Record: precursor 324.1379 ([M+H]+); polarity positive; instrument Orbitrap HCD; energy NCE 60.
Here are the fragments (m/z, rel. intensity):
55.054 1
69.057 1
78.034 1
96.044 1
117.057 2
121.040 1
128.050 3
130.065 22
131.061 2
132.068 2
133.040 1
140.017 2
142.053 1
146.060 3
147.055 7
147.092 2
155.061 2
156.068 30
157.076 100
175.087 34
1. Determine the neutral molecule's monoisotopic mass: 323.1304
2. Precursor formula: C15H22N3O3S+
3. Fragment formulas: 175.087 C10H11N2O+, 157.076 C10H9N2+, 147.055 C8H7N2O+, 146.060 C9H8NO+, 130.065 C9H8N+
4. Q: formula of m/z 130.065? C9H8N+
5. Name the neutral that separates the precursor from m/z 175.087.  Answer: C5H11NO2S
6. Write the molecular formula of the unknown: C15H21N3O3S
7. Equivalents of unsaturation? 7
8. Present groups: amide, aniline nitrogen, pyridine, pyrrolidine
9. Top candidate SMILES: CS(=O)(=O)C1CCN(C(=O)c2cccnc2N2CCCC2)C1
